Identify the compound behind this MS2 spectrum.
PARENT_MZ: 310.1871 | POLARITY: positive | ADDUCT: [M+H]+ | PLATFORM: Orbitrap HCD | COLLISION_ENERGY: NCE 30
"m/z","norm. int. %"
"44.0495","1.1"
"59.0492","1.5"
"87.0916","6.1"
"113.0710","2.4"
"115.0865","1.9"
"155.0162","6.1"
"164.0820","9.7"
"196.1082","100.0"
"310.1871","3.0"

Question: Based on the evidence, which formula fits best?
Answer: C14H23N5O3
Question: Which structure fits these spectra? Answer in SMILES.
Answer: COCCn1nc(C)c(NC(=O)N2CCNC(=O)C2C)c1C
Question: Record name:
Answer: N-[1-(2-methoxyethyl)-3,5-dimethyl-1H-pyrazol-4-yl]-2-methyl-3-oxopiperazine-1-carboxamide
